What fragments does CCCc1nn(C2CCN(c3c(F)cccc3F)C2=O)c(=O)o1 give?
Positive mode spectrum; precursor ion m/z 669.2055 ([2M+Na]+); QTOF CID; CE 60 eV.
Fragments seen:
- 302.1075|100 [C14H15F2N3NaO+]
- 233.0488|13
- 218.0392|24 [C10H7F2NNaO+]
- 92.0474|2
CCS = 247.9
